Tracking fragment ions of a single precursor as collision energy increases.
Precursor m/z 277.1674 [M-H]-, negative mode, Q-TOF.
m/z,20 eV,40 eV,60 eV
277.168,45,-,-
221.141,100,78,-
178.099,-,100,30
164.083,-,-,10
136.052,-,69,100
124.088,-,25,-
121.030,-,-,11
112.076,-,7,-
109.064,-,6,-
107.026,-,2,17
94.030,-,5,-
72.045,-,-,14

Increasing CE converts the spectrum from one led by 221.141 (C11H17N4O-) to one led by 136.052 (C6H6N3O-).
- Formula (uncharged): C14H22N4O2
- Candidate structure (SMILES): CCC(=O)N1CCC(C(=O)Nc2cn(C)nc2CC)C1
